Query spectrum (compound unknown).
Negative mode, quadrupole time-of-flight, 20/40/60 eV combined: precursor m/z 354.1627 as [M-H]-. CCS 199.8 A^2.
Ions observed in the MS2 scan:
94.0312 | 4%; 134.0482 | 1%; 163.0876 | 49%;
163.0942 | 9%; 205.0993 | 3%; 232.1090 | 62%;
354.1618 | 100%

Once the [M-H]- adduct is accounted for, M = 354.1627 + 1.0073 = 355.1700 Da.
Candidates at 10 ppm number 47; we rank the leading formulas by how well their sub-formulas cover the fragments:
C13H22FN9S -0.9 ppm, 100%
C20H22FN3O2 +1.0 ppm, 100%
C10H20F3N9O2 +2.2 ppm, 100%
C17H23F2N3O3 -2.2 ppm, 100%
C12H21N9O4 -4.7 ppm, 100%
Spectrum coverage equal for C20H22FN3O2 and C12H21N9O4. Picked C20H22FN3O2, +1.0 ppm, RDBE 11.
How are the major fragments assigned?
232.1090 C12H14N3O2-, loss of C8H7F
205.0993 C11H13N2O2-, loss of C9H8FN
163.0876 C9H11N2O-, loss of C11H10FNO
These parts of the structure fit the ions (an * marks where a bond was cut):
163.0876 *c1ccc(N2CCOCC2)nc1
Final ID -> C1(c2ccccc2F)CC(NC(=O)c2ccc(N3CCOCC3)nc2)C1 | C20H22FN3O2
